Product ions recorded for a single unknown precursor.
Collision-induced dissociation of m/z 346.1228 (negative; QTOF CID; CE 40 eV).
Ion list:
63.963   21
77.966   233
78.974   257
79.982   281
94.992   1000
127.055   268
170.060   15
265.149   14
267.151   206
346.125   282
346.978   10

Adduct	[M-H]-
Neutral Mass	347.1304
Precursor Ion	C17H20N3O3S-
Fragments	267.151 C17H19N2O-; 127.055 C10H7-; 94.992 H3N2O2S-; 79.982 H2NO2S-; 78.974 HNO2S-; 77.966 NO2S-
Formula	C17H21N3O3S
Rdbe	9
Groups	amide; sulfonamide; benzene ring; piperidine
Smiles	O=C(c1cccc2ccccc12)N1CCCC(CNS(N)(=O)=O)C1
Name	N-{[1-(naphthalene-1-carbonyl)piperidin-3-yl]methyl}aminosulfonamide
